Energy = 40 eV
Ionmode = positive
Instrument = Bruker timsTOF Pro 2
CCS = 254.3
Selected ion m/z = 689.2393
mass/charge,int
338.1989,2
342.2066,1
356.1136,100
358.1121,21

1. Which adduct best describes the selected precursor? [2M+Na]+
2. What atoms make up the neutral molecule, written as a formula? C17H20ClN3O2
